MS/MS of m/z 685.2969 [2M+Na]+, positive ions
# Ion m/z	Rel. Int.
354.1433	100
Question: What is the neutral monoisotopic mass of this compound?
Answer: 331.1532
Question: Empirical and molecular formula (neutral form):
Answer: C17H21N3O4
Question: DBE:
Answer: 9
Question: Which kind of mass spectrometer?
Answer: Bruker timsTOF Pro 2
Question: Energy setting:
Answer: 40 eV
Question: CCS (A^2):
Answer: 251.3
